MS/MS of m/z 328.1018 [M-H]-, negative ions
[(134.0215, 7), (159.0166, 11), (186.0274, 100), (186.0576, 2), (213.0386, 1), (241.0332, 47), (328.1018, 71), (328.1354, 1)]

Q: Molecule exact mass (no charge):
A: 329.1100
Q: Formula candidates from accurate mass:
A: C13H22F3NOS2 (-1.3 ppm), C13H14F3N5O2 (-2.7 ppm), C10H23N3O5S2 (+3.5 ppm), C15H18ClF2N3O (-4.8 ppm); 28 CHNOPSFCl formulas within 5 ppm
Q: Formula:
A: C13H14F3N5O2
Q: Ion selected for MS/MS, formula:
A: C13H13F3N5O2-
Q: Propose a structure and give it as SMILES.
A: O=C(NCc1nnc2cc(C(F)(F)F)ccn12)N1CCOCC1
Q: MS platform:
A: Orbitrap ID-X
Q: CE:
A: NCE 20/30/60 merged
